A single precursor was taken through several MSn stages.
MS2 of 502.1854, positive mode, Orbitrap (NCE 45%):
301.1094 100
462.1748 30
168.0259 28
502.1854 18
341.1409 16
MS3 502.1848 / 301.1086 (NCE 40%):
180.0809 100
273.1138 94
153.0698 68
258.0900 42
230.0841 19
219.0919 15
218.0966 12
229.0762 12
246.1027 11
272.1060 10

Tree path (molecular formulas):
C28H23F3N5O+, minus C10H10F3N gives C18H13N4O+
1. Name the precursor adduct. [M+H]+
2. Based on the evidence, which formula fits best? C28H22F3N5O
3. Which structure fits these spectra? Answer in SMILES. Cc1ccc(C(=O)Nc2cccc(C(F)(F)F)c2)cc1-c1ccc2c(-c3cnn(C4CC4)c3)n[nH]c2c1
4. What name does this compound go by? FGFR1/DDR2 inhibitor 1
